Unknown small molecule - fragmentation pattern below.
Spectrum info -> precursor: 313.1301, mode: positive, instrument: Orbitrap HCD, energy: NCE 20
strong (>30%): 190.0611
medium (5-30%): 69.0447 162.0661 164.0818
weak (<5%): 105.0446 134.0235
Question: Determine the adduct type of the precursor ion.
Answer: [M+H]+
Question: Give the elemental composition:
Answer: C16H16N4O3
Question: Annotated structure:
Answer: COc1ccc(NC(=O)c2cccn2Cc2noc(C)n2)cc1
